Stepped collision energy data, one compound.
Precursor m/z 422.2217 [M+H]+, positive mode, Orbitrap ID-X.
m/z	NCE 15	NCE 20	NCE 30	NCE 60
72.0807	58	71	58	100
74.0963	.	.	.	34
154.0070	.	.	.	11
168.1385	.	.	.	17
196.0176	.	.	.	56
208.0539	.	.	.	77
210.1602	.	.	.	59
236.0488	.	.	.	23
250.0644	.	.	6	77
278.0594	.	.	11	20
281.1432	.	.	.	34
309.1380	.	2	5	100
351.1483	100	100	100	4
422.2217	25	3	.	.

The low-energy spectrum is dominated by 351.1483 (C16H23N4O3S+), the high-energy spectrum by 309.1380 (C14H21N4O2S+).
Write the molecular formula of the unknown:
C20H31N5O3S
Name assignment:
N-BUTYL-1-[4-ACETAMIDO-5-(PYRROLIDINE-1-CARBONYL)-1,3-THIAZOL-2-YL]PIPERIDINE-4-CARBOXAMIDE
Structure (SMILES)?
CCCCNC(=O)C1CCN(c2nc(NC(C)=O)c(C(=O)N3CCCC3)s2)CC1
